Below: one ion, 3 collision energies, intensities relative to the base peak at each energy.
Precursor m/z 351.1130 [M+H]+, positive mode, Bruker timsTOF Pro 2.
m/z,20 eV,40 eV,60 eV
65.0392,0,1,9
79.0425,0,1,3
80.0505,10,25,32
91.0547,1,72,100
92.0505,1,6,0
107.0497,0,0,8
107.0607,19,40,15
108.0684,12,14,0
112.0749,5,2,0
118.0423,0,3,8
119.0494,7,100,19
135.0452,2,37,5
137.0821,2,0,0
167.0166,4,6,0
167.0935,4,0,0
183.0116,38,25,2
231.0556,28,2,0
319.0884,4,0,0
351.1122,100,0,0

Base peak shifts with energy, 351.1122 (C15H19N4O4S+) first, then 91.0547 (C7H7+) at the top of the ramp.
FRAGMENTS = 183.0116 C8H7O3S+; 119.0494 C8H7O+; 108.0684 C6H8N2+; 107.0607 C6H7N2+; 91.0547 C7H7+; 80.0505 C5H6N+
FORMULA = C15H18N4O4S
SMILES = COC1CN(S(=O)(=O)c2cccc3c2OCC3)CC1c1c[nH]nn1
